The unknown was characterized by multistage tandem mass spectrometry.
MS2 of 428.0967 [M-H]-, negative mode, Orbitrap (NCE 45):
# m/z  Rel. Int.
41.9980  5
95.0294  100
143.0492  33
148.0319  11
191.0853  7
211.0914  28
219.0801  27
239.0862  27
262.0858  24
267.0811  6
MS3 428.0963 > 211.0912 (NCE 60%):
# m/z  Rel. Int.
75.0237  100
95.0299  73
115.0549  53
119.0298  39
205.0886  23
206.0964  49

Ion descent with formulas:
C22H19FNO5S- -(C7H7NO5S)-> C15H12F-
formula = C22H20FNO5S
smiles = Cc1ccc(C(O)=C2C(=O)C(=O)N(C3CCS(=O)(=O)C3)C2c2ccccc2F)cc1
